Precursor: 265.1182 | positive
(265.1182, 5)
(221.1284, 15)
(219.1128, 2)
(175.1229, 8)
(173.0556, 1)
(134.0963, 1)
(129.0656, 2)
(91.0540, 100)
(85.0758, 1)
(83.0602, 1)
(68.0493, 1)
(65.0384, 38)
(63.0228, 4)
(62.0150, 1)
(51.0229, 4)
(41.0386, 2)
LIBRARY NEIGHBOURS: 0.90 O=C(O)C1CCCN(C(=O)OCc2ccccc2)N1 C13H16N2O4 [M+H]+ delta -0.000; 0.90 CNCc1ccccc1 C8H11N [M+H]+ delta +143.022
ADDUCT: [M+H]+
NEUTRAL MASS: 264.1110
FORMULA: C13H16N2O4
FRAGMENTS: 221.1284 C12H17N2O2+; 175.1229 C11H15N2+; 91.0540 C7H7+
SMILES: N1(C(=O)OCc2ccccc2)CCNC(C(=O)O)C1
INSTRUMENT: Orbitrap ID-X, MSn scans merged into one pseudo-MS2
COLLISION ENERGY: merged NCE 15/20/40/60
